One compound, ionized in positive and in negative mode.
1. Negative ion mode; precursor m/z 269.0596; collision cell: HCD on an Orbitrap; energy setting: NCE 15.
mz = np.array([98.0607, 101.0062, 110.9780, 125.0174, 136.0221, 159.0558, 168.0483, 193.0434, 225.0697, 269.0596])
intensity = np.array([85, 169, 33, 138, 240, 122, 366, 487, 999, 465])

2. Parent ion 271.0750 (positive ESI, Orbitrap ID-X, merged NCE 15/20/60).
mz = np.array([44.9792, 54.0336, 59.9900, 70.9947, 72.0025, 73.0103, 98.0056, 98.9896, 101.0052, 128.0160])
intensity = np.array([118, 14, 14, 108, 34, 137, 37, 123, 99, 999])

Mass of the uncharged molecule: 270.0669 from 269.0596 as [M-H]-; 270.0677 from 271.0750 as [M+H]+.
Formula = C11H14N2O4S
Fragments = from the [M+H]+ precursor, 128.0160 C5H6NOS+; 98.9896 C4H3OS+; 98.0056 C4H4NS+
Smiles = COc1nscc1CN(C)C(=O)C1(C(=O)O)CC1
